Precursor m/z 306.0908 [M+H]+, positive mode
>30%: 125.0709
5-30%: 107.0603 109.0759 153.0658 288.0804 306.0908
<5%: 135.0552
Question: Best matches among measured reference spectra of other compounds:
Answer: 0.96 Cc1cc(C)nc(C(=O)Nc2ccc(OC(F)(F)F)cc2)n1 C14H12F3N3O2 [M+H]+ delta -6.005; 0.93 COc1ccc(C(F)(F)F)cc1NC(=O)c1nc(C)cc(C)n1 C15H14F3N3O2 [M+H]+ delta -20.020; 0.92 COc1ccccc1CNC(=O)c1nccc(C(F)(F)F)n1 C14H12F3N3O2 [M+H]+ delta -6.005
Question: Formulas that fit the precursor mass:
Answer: C14H15N3O3S (+0.4 ppm), C7H21ClN5O2PS (-2.3 ppm), C9H16ClN7OS (+3.2 ppm), C8H18Cl2FN5O2 (+4.5 ppm); 28 CHNOPSFCl formulas within 5 ppm
Question: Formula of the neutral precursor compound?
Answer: C14H15N3O3S
Question: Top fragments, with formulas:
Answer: 288.0804 C14H14N3O2S+, 109.0759 C6H9N2+, 107.0603 C6H7N2+
Question: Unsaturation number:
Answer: 9
Question: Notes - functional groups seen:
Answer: amide; sulfone; benzene ring; pyrimidine
Question: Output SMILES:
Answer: Cc1cc(C)nc(C(=O)Nc2ccc(S(C)(=O)=O)cc2)n1
Question: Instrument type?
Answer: Orbitrap ID-X
Question: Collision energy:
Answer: NCE 30%
